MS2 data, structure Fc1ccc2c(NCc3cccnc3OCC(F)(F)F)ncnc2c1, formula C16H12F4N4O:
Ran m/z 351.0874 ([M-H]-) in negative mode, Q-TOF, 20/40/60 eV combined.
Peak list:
high, > 30 %: [251.074]
mid, 5–30 %: [68.997,99.007,79.001,136.020]
low, ≤ 5 %: [103.030,351.087,224.063]
CCS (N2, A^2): 178.4
